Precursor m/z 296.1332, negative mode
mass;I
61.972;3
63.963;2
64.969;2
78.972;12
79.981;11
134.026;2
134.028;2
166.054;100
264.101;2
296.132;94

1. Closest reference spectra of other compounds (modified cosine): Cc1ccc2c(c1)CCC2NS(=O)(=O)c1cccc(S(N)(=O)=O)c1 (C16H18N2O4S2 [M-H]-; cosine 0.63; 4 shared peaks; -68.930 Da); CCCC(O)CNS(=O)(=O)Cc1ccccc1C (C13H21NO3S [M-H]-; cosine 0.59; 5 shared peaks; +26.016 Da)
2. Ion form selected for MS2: [M-H]-
3. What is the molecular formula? C15H23NO3S
4. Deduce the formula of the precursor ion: C15H22NO3S-
5. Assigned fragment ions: 166.054 C5H12NO3S-; 79.981 H2NO2S-; 78.972 HNO2S-
6. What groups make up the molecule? methoxy; sulfonamide; benzene ring
7. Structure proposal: c1cccc2c1C(NS(=O)(=O)CC(CC)OC)CCC2
8. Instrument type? Bruker timsTOF Pro 2
9. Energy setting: stepped 20/40/60 eV
10. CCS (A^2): 170.6
